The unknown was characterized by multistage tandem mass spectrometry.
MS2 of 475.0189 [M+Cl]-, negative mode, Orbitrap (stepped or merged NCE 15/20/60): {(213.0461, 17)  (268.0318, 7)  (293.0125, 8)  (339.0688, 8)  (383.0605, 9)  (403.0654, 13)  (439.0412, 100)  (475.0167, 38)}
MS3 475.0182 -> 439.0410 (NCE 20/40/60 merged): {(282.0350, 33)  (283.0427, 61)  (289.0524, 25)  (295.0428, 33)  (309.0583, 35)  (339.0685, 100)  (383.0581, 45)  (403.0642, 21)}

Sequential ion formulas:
C18H12Cl2F3N4O4- -(ClH)-> C18H11ClF3N4O4-
FORMULA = C18H12ClF3N4O4
CLASS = Quinolines and derivatives / Quinoline carboxylic acids
NAME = Delafloxacin
SMILES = Nc1nc(-n2cc(C(=O)O)c(=O)c3cc(F)c(N4CC(O)C4)c(Cl)c32)c(F)cc1F
